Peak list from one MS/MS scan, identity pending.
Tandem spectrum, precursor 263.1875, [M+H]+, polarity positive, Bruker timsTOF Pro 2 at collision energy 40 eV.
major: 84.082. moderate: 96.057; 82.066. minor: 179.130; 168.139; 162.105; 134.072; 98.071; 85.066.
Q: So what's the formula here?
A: C14H22N4O
Q: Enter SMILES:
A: CC(C)CC(=O)N1CCC(Nc2cnccn2)CC1
